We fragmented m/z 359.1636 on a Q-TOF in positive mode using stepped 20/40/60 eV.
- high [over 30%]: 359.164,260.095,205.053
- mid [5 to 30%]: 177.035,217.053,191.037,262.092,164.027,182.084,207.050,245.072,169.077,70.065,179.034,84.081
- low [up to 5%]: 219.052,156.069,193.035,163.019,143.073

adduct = [M+H]+
formula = C19H23ClN4O
diagnostic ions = 70.065 = pyrrolinium (proline/pyrrolidine immonium)
rdbe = 10
smiles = O=C(CN1CCN(c2ccnc3cc(Cl)ccc23)CC1)N1CCCC1
name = 2-[4-(7-chloroquinolin-4-yl)piperazin-1-yl]-1-(pyrrolidin-1-yl)ethan-1-one
